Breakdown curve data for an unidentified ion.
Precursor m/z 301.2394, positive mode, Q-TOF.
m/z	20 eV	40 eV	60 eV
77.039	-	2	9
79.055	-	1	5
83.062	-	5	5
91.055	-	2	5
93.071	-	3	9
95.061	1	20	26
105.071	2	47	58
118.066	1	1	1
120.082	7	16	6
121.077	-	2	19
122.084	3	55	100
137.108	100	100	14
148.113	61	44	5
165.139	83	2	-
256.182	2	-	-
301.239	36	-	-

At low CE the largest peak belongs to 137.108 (C8H13N2+); by high CE, 122.084 (C7H10N2+) is largest.
adduct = [M+H]+
fragments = 165.139 C10H17N2+; 148.113 C10H14N+; 137.108 C8H13N2+; 122.084 C7H10N2+; 121.077 C7H9N2+; 120.082 C8H10N+; 105.071 C8H9+; 95.061 C5H7N2+
formula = C18H28N4
smiles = C(c1ccccc1CNCc1c[nH]nc1C(C)(C)C)N(C)C
